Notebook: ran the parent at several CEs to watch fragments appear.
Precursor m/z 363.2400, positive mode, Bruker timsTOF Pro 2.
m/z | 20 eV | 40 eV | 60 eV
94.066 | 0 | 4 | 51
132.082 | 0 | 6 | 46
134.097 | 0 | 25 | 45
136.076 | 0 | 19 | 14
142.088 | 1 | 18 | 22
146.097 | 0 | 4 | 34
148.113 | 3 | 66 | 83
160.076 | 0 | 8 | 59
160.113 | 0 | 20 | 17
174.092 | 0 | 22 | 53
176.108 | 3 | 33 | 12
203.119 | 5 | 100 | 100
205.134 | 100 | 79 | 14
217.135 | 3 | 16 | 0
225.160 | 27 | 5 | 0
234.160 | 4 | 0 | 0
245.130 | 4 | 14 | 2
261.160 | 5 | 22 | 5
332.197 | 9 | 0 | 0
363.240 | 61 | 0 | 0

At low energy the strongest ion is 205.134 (C12H17N2O+), but at high energy 203.119 (C12H15N2O+) outgrows it.
Q: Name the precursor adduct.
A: [M+H]+
Q: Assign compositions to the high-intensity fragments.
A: 261.160 C15H21N2O2+; 245.130 C14H17N2O2+; 225.160 C12H21N2O2+; 217.135 C13H17N2O+; 205.134 C12H17N2O+; 203.119 C12H15N2O+; 176.108 C11H14NO+; 174.092 C11H12NO+
Q: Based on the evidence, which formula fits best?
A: C19H30N4O3
Q: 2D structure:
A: CNC(=O)c1ccc(C2CCCCN2CCC(=O)N2CCOCC2)n1C
